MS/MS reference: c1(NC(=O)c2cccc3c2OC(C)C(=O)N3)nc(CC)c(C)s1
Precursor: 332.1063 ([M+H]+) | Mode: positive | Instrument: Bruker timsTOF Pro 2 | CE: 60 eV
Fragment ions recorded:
{190.0505, 15} [C10H8NO3+] | {172.0397, 17} [C10H6NO2+] | {162.0555, 100} [C9H8NO2+] | {144.0449, 32} [C9H6NO+] | {136.0398, 46} [C7H6NO2+] | {134.0604, 22} [C8H8NO+] | {133.0526, 16} [C8H7NO+] | {119.0497, 31} [C8H7O+] | {118.0292, 15} [C7H4NO+] | {116.0498, 11} [C8H6N+] | {108.0449, 24} [C6H6NO+] | {106.0655, 49} [C7H8N+] | {91.0545, 40} [C7H7+] | {80.0517, 12} | {79.0546, 33} | {77.0389, 17} [C6H5+]
CCS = 176.9
